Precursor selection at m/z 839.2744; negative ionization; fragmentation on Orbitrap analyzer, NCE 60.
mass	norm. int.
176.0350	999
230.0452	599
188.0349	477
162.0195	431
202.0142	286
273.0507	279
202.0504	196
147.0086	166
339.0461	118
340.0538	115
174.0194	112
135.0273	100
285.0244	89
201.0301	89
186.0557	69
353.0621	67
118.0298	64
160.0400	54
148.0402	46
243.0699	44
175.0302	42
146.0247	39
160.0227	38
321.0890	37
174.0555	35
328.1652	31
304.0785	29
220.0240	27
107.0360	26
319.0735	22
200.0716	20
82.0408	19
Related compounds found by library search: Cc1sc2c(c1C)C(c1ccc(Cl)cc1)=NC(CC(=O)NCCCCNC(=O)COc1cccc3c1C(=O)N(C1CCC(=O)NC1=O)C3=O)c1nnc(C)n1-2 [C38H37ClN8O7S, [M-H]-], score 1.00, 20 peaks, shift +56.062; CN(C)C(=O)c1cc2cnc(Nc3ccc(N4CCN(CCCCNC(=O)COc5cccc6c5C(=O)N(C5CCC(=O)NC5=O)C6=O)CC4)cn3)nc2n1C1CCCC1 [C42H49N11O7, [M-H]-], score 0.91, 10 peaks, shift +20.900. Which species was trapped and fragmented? [M-H]-. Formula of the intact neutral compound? C42H45ClN8O7S. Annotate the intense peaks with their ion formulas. 176.0350 C9H6NO3-; 174.0194 C9H4NO3-; 162.0195 C8H4NO3-; 148.0402 C8H6NO2-; 147.0086 C8H3O3-; 146.0247 C8H4NO2-; 118.0298 C7H4NO-. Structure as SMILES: Cc1sc2c(c1C)C(c1ccc(Cl)cc1)=NC(CC(=O)NCCCCCCCCNC(=O)COc1cccc3c1C(=O)N(C1CCC(=O)NC1=O)C3=O)c1nnc(C)n1-2. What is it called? dBET6.
